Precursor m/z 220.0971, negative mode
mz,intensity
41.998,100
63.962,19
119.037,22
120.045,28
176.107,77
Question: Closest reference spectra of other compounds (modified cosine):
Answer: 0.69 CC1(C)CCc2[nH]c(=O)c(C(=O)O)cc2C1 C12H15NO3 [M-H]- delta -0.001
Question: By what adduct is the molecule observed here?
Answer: [M-H]-
Question: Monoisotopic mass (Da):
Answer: 221.1052
Question: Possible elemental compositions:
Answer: C7H16ClN5O (+0.2 ppm), C6H16N5O2P (+1.0 ppm), C10H17F2NS (-2.7 ppm), C12H15NO3 (-3.7 ppm)
Question: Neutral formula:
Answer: C12H15NO3
Question: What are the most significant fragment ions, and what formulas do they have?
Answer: 176.107 C11H14NO-; 120.045 C7H6NO-; 119.037 C7H5NO-; 41.998 CNO-
Question: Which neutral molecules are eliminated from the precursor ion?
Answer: CO2 (carbon dioxide) to 176.107
Question: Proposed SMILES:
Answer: c1cc(C(=O)NC(C)(C)C)ccc1C(=O)O
Question: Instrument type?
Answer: Orbitrap ID-X
Question: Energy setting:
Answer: NCE 60
